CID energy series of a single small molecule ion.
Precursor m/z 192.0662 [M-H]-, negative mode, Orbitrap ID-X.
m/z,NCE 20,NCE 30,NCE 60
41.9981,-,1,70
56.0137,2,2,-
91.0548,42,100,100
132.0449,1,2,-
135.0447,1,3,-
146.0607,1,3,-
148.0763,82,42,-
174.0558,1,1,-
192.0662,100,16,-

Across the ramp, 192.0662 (C10H10NO3-) is the base peak at the low end and 91.0548 (C7H7-) at the high end.
{"formula": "C10H11NO3", "class": "Benzenoids > Benzene and substituted derivatives > Benzoic acids and derivatives", "smiles": "c1cccc(C(=O)NCC(=O)O)c1C", "name": "2-Methylhippuric acid"}
